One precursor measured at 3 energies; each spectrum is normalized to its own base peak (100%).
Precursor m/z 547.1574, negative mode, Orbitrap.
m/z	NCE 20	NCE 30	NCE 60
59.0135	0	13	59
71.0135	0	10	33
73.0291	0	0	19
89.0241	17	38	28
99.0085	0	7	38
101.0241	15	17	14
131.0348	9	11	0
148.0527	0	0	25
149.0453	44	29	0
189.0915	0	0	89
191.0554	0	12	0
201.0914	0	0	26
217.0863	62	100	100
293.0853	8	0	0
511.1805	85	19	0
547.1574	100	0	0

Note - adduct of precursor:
[M+Cl]-
MolecularFormula:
C24H32O12
Likely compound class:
Organic oxygen compounds > Organooxygen compounds > Carbohydrates and carbohydrate conjugates
2D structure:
C=C(COC1OC(COC2OCC(O)(CO)C2O)C(O)C(O)C1O)C1Cc2cc(C(C)=O)ccc2O1
